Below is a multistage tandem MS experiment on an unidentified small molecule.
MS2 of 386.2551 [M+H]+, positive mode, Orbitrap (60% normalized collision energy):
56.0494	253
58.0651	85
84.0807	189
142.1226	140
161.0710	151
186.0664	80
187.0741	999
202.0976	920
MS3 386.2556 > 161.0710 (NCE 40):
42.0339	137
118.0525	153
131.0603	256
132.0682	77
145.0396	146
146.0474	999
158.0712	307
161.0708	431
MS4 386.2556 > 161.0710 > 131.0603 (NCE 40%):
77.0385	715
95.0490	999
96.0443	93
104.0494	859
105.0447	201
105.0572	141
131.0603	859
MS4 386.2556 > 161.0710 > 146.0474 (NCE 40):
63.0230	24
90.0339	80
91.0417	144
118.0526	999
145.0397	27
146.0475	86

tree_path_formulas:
C21H32N5O2+ -(C12H23N3O)-> C9H9N2O+ -(CH2O)-> C8H7N2+
C21H32N5O2+ -(C12H23N3O)-> C9H9N2O+ -(CH3)-> C8H6N2O+
{"formula": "C21H31N5O2", "smiles": "O1CCN(C(C)C)CC1CN1CCN(c2ncnc3cccc(OC)c23)CC1", "name": "5-methoxy-4-(4-{[4-(propan-2-yl)morpholin-2-yl]methyl}piperazin-1-yl)quinazoline"}
